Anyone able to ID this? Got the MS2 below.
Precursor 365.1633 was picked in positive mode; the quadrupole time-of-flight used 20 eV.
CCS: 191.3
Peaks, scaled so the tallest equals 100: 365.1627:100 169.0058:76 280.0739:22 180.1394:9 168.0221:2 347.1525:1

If [M+H]+ is correct, the neutral compound is 365.1633 - 1.0073 = 364.1560 Da.
Taking C19H25ClN2O3 from the 80 candidates at 10 ppm (+1.8 ppm error, RDBE 8).
How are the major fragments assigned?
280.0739 C14H15ClNO3+, loss of piperidine (C5H11N)
180.1394 C11H18NO+, loss of C8H8ClNO2
169.0058 C8H6ClO2+, loss of C11H20N2O
Annotation: COc1cc(Cl)ccc1C(=O)NC1CCC(C(=O)N2CCCCC2)C1, C19H25ClN2O3
